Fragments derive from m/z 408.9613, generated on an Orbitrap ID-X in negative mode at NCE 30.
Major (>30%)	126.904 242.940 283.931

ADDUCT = [M-H]-
FORMULA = C14H11IN4OS
FRAGMENTS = 126.904 I-
RDBE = 11
GROUPS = ketone, aniline nitrogen, benzene ring, thiophene
SMILES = CC(=O)c1nnc(-c2cccs2)n1Nc1ccc(I)cc1
